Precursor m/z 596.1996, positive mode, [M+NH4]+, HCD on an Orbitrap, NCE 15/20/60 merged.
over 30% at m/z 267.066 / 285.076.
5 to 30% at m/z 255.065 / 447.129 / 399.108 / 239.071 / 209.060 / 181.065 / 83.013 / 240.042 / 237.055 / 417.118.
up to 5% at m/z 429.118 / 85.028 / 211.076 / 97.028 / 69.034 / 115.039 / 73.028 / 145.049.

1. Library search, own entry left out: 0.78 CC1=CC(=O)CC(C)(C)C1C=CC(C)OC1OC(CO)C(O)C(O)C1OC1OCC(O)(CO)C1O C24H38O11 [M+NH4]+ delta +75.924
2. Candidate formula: C27H30O14
3. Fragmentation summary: 447.129 C22H23O10+; 399.108 C21H19O8+; 285.076 C16H13O5+; 267.066 C16H11O4+; 255.065 C15H11O4+; 239.071 C15H11O3+; 209.060 C14H9O2+; 83.013 C4H3O2+
4. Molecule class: Anthraquinones
5. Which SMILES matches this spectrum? c1cccc2c1C(=O)c1c(cc(OC3OC(COC4OCC(O)C(O)C4O)C(O)C(O)C3O)c(CO)c1OC)C2=O
6. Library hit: damnacanthol-3-O-beta-primeveroside
7. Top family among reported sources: Rubiaceae
